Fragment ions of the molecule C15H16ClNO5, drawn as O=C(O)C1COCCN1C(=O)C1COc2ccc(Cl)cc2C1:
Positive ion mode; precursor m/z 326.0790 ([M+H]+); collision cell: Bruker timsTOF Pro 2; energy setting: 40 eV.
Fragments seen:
m/z 167.027/0.993[C9H8ClO+] 139.031/1.000[C8H8Cl+] 131.050/0.114[C9H7O+] 125.016/0.027[C7H6Cl+] 103.055/0.374[C8H7+] 86.061/0.707[C4H8NO+]
CCS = 170.7
